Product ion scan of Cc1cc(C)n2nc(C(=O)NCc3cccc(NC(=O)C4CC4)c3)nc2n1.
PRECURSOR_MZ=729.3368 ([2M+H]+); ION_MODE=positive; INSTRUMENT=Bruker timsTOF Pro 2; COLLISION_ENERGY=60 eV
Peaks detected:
      Mass norm. int.        Ion
--------------------------------
   106.066         17     C7H8N+
   132.044          5    C8H6NO+
   146.060          9    C9H8NO+
   146.097          9   C10H12N+
   174.091        100  C11H12NO+
   297.146         54 C15H17N6O+
   347.161          6 C19H19N6O+
   365.173         16 C19H21N6O2+
CCS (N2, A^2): 258.9
